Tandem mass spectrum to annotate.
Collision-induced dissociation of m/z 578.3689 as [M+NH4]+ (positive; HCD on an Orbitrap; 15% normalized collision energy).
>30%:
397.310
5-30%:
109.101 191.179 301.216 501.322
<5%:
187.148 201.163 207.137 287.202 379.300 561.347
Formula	C32H48O8
Np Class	Terpenoids / Triterpenoids
Smiles	CC(=O)OC1CC2C3(C)CCC(OC(=O)CC(=O)O)C(C)(C)C3CCC2(C)C2(C)CCC(C3(C)CCC(=O)O3)C12
